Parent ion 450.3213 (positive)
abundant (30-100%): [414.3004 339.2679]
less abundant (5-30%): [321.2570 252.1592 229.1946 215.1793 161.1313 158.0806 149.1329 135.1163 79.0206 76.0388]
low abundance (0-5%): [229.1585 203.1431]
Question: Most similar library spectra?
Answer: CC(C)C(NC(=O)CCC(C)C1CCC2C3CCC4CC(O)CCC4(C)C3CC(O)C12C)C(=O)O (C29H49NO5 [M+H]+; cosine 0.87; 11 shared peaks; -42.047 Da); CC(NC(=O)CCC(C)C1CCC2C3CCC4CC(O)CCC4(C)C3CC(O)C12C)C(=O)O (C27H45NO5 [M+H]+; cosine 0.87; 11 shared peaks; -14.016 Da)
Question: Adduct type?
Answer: [M+H]+
Question: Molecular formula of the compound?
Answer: C26H43NO5
Question: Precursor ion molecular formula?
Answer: C26H44NO5+
Question: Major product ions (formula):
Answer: 414.3004 C26H40NO3+; 339.2679 C24H35O+; 76.0388 C2H6NO2+
Question: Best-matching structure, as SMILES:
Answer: CC(CCC(=O)NCC(=O)O)C1CCC2C3CCC4CC(O)CCC4(C)C3CC(O)C12C
Question: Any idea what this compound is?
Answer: Glycodeoxycholic acid
Question: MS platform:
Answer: Orbitrap ID-X
Question: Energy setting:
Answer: NCE 20
